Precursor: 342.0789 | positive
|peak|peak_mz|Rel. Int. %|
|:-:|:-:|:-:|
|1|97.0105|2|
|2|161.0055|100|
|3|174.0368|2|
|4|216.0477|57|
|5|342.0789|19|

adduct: [M+H]+
formula: C18H15NO4S
smiles: c1c(C(=O)N2CC(Oc3cc(C)oc(=O)c3)C2)sc2ccccc12
instrument: Orbitrap ID-X
collision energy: 15% (normalized)
